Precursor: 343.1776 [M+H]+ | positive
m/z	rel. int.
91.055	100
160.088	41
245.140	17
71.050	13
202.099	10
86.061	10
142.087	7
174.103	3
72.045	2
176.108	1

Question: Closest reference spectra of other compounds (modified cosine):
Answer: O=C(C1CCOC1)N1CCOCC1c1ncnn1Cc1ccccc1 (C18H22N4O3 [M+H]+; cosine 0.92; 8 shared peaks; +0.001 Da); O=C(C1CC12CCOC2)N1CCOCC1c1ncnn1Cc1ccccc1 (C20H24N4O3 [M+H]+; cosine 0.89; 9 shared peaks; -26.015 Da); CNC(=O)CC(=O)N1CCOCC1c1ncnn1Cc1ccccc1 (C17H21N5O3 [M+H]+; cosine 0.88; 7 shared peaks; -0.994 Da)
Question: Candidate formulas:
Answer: C17H27ClN2O3 (-2.0 ppm), C18H22N4O3 (+3.3 ppm), C13H23ClN8O (+5.8 ppm), C13H22F4N4O2 (+7.1 ppm), C18H25ClF2N2 (+8.4 ppm); 47 CHNOPSFCl formulas within 10 ppm
Question: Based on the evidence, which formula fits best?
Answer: C18H22N4O3
Question: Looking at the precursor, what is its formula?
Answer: C18H23N4O3+
Question: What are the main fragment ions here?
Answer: 245.140 C13H17N4O+, 202.099 C11H12N3O+, 174.103 C10H12N3+, 160.088 C9H10N3+, 142.087 C7H12NO2+, 91.055 C7H7+, 86.061 C4H8NO+, 71.050 C4H7O+
Question: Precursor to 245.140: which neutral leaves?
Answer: C5H6O2
Question: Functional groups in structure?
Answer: amide; benzene ring; morpholine
Question: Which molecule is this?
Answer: 3-(1-benzyl-1H-1,2,4-triazol-3-yl)-4-(oxolane-2-carbonyl)morpholine
Question: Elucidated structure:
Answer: O1CCN(C(=O)C2CCCO2)C(c2ncn(Cc3ccccc3)n2)C1
Question: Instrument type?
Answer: Bruker timsTOF Pro 2
Question: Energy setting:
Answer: 40 eV
